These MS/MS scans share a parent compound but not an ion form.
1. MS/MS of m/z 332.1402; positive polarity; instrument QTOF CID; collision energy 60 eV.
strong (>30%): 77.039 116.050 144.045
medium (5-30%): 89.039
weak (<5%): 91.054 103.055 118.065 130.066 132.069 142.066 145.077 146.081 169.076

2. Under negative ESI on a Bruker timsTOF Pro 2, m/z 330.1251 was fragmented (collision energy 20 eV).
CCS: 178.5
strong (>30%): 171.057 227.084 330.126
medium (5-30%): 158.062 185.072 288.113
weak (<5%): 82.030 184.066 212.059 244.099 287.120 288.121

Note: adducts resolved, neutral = 331.1329 from 332.1402 as [M+H]+, 331.1324 from 330.1251 as [M-H]-.
Which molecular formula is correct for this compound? C20H17N3O2
MS2 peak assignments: from the [M+H]+ precursor, 144.045 C9H6NO+, 132.069 C8H8N2+, 130.066 C9H8N+, 116.050 C8H6N+, 77.039 C6H5+
Any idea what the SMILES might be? o1nc(-c2ccccc2)c(C(=O)Nc2ccc3[nH]c(C)cc3c2)c1C
